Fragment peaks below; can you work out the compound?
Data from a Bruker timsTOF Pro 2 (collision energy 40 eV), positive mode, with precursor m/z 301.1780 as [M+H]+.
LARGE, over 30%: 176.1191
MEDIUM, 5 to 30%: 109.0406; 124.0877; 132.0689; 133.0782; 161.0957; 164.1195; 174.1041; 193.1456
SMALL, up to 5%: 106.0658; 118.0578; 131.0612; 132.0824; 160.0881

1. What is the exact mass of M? 300.1699
2. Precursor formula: C15H21N6O+
3. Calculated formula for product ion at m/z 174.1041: C10H12N3+
4. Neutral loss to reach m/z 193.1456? C5H4N2O
5. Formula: C15H20N6O
6. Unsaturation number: 9
7. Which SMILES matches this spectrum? n1nc(C2CCCN2C(=O)c2cn[nH]c2C)ccc1N(C)C
